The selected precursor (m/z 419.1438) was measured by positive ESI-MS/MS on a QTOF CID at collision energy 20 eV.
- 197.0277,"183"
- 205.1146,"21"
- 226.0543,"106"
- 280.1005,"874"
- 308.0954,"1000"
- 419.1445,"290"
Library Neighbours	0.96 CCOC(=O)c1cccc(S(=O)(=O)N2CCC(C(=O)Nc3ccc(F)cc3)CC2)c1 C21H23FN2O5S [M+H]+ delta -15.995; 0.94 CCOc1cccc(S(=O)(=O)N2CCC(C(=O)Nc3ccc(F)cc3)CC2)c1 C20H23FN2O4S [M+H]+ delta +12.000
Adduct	[M+H]+
Formula	C21H23FN2O4S
Smiles	O=C(Nc1ccc(F)cc1)C1CCN(S(=O)(=O)c2ccc(OC3CC3)cc2)CC1
Name	1-(4-cyclopropoxybenzenesulfonyl)-N-(4-fluorophenyl)piperidine-4-carboxamide
